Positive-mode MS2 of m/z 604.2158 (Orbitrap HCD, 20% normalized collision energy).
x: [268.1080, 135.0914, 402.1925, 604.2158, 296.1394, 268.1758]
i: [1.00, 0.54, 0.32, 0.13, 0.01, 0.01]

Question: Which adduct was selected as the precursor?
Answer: [M+H]+
Question: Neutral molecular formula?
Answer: C32H28F3N5O4
Question: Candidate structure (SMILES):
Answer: CCOc1ccc(-n2c(C(C)N(Cc3cccnc3)C(=O)Cc3ccc(OC(F)(F)F)cc3)nc3ncccc3c2=O)cc1
